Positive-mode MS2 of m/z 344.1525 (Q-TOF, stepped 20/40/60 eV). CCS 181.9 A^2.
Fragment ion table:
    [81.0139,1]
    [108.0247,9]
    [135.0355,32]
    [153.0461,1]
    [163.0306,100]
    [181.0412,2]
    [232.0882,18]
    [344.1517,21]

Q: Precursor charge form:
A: [M+H]+
Q: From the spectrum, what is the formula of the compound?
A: C17H18FN5O2
Q: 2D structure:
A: c1(C2CCCN2C(=O)c2cc(F)cc3[nH]cnc23)noc(C(C)C)n1
